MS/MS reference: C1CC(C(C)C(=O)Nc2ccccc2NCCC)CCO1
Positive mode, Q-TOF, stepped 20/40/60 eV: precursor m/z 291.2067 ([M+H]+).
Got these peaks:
30-100%: 83.050, 97.066, 151.124, 291.208
5-30%: 95.086, 108.069, 109.077, 113.097, 141.092, 273.197
0-5%: 145.077, 146.084
